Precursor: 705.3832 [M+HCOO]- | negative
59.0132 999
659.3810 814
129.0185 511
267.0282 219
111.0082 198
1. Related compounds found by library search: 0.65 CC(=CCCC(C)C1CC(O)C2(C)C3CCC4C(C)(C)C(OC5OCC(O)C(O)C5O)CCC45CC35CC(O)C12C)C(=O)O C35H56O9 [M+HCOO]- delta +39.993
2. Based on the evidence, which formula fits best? C37H56O10
3. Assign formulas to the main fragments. 129.0185 C5H5O4-, 111.0082 C5H3O3-, 59.0132 C2H3O2-
4. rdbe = 10
5. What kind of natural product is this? Terpenoids; Triterpenoids; Oleanane triterpenoids
6. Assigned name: gypsogenin-3-O-glucuronide
7. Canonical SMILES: COC(=O)C1OC(OC2CCC3(C)C(CCC4(C)C3CC=C3C5CC(C)(C)CCC5(C(=O)O)CCC34C)C2(C)C=O)C(O)C(O)C1O
8. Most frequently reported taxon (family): Caryophyllaceae
9. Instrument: Orbitrap ID-X
10. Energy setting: 60% (normalized)
